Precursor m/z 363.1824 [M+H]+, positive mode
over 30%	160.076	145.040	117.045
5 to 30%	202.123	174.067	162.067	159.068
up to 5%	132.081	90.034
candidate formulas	C14H27F4N2O2P (+1.4 ppm), C21H22N4O2 (+2.3 ppm), C13H23F5N4O2 (+2.8 ppm); 66 CHNOPSFCl formulas within 10 ppm
formula	C21H22N4O2
fragments	160.076 C10H10NO+, 145.040 C8H5N2O+, 117.045 C7H5N2+
smiles	CCCOc1ccc2[nH]cc(CCNC(=O)c3cncc4[nH]ccc34)c2c1
instrument	Bruker timsTOF Pro 2
collision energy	40 eV
ccs	187.8
